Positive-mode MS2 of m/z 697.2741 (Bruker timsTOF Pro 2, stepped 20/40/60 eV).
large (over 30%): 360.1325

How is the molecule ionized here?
[2M+Na]+
Composition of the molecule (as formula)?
C19H19N3O3
What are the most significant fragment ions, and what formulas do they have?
360.1325 C19H19N3NaO3+
